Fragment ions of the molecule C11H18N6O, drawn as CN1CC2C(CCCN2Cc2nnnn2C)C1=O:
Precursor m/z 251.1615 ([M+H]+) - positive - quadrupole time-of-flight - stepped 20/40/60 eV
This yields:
167.119;999 = C9H15N2O+|110.097;156 = C7H12N+|138.092;51 = C8H12NO+|98.061;26 = C5H8NO+|110.061;24 = C6H8NO+|96.045;21 = C5H6NO+|96.082;21 = C6H10N+
Collision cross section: 207.7
